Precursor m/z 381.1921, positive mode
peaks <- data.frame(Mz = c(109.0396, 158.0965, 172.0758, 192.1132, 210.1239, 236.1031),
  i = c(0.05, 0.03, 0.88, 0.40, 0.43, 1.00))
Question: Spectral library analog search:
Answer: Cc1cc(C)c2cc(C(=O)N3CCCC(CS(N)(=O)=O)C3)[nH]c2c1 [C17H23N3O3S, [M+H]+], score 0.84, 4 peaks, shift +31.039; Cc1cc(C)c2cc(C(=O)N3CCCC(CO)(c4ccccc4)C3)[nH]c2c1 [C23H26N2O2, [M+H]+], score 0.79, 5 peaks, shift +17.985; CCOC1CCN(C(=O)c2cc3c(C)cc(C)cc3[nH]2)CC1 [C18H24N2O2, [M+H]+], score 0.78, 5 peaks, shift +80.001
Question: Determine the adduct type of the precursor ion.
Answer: [M+H]+
Question: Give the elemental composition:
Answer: C21H24N4O3
Question: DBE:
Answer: 12
Question: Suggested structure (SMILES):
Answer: Cc1cc(C)c2cc(C(=O)N3CCC(n4ncc(C(=O)O)c4C)CC3)[nH]c2c1
Question: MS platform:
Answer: Orbitrap ID-X
Question: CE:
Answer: 20% (normalized)
